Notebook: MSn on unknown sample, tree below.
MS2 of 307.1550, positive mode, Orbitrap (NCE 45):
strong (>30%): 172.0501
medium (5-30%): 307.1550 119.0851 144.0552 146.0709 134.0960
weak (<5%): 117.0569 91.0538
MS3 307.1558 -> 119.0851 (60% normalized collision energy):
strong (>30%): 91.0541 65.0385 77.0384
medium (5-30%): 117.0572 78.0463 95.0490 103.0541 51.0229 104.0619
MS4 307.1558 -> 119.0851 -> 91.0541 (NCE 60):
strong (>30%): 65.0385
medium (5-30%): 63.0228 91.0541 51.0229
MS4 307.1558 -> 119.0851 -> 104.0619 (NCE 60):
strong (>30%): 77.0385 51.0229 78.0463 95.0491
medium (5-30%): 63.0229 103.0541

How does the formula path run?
C18H19N4O+ -(C9H8N4O)-> C9H11+ -(C2H4)-> C7H7+
C18H19N4O+ -(C9H8N4O)-> C9H11+ -(CH3)-> C8H8+
{"adduct": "[M+H]+", "formula": "C18H18N4O", "smiles": "Cc1cc(C)c(NC(=O)c2ccc(-n3cccn3)nc2)c(C)c1", "name": "N-mesityl-6-(1H-pyrazol-1-yl)nicotinamide"}
